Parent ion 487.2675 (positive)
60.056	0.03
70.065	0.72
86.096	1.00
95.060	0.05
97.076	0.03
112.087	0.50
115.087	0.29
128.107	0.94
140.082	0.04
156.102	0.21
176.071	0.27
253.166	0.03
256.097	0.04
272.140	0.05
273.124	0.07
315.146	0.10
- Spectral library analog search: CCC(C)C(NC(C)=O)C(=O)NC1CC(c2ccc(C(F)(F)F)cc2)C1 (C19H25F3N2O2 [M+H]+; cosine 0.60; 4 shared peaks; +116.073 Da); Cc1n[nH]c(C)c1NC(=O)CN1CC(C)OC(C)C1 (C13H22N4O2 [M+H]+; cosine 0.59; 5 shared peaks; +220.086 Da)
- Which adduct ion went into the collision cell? [M+H]+
- Candidate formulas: C22H47O5PS2 (-0.1 ppm), C18H36F2N6O7 (-2.3 ppm), C24H34N6O5 (+2.4 ppm), C24H34F4N4O2 (-3.2 ppm), C21H44ClN2O6P (-4.8 ppm); 80 CHNOPSFCl formulas within 5 ppm
- Molecular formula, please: C24H34N6O5
- In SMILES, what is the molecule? CC(=O)NC(CC(C)C)C(=O)NC(CCCN=C(N)N)C(=O)Nc1ccc2c(C)cc(=O)oc2c1
- What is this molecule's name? Ac-Leu-Arg-AMC
- Which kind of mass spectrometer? Orbitrap ID-X
- CE: NCE 45
